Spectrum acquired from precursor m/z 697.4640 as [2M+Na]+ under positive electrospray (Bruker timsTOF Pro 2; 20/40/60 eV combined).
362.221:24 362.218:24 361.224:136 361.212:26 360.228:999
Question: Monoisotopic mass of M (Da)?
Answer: 337.2365
Question: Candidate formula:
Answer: C18H31N3O3
Question: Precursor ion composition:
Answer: C36H62N6NaO6+
